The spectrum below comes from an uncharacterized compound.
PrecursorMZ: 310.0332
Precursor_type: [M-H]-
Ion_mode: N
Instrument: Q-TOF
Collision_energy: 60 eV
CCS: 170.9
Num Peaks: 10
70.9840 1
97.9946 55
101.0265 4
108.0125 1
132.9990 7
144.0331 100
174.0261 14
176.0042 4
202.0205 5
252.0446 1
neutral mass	311.0398
precursor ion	C12H12N3O3S2-
formula	C12H13N3O3S2
rdbe	8
smiles	CN(C)S(=O)(=O)c1ccc(C(=O)Nc2nccs2)cc1
